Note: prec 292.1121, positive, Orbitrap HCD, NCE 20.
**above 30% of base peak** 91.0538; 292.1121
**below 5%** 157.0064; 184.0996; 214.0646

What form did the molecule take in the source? [M+H]+
Best-fit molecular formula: C14H17N3O2S
Can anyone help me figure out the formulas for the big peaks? 91.0538 C7H7+
Diagnostic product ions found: 91.0538 = benzyl/tropylium
Compute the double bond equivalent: 8
Annotation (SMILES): CN(C)S(=O)(=O)c1ccc(NCc2ccccc2)nc1
